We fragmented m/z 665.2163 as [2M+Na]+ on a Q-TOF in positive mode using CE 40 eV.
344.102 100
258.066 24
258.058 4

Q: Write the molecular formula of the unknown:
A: C15H16FN3O4
